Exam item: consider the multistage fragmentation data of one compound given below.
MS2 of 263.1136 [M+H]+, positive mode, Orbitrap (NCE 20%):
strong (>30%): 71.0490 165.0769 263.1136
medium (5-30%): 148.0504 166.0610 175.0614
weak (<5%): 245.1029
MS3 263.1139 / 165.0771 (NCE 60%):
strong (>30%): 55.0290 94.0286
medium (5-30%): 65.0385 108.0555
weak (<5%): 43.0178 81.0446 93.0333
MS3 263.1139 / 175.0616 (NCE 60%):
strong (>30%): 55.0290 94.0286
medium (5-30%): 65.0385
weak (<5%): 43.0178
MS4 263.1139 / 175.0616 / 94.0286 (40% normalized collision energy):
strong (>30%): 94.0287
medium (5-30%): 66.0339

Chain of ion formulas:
C12H15N4O3+, minus C5H6O2 gives C7H9N4O+
C12H15N4O3+, minus C4H8O2 gives C8H7N4O+, minus C3H3N3 gives C5H4NO+
1. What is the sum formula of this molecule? C12H14N4O3
2. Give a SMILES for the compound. O=C(NCc1nc(-c2ccco2)n[nH]1)C1CCCO1
